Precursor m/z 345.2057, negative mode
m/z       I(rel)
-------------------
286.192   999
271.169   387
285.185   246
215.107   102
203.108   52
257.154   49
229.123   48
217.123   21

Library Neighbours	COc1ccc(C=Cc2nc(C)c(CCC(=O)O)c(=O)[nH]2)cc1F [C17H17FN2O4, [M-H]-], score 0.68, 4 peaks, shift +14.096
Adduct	[M-H]-
Formula	C21H30O4
Class	Lipids and lipid-like molecules > Prenol lipids > Diterpenoids
Np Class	Terpenoids > Diterpenoids
Smiles	COC(=O)C12CCCC(C)(C)C1CCc1cc(C(C)C)c(O)c(O)c12
Name	Methyl Carnosate
Main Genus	Salvia
Instrument	Orbitrap ID-X
Collision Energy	NCE 60%
